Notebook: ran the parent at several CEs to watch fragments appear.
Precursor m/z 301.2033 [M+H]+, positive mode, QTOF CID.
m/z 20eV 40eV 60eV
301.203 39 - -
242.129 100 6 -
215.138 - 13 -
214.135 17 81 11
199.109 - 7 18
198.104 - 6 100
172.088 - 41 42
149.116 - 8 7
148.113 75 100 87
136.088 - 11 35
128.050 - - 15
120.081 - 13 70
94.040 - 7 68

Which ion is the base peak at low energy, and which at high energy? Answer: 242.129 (C14H16N3O+) and 198.104 (C12H12N3+), respectively.
1. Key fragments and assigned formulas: 242.129 C14H16N3O+, 214.135 C13H16N3+, 198.104 C12H12N3+, 172.088 C10H10N3+, 148.113 C10H14N+, 136.088 C7H10N3+, 128.050 C9H6N+, 120.081 C8H10N+
2. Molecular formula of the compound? C17H24N4O
3. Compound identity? 2-[ethyl(methyl)amino]-2-phenyl-N-[3-(propan-2-yl)-1H-pyrazol-5-yl]acetamide
4. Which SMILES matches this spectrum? CCN(C)C(C(=O)Nc1cc(C(C)C)n[nH]1)c1ccccc1
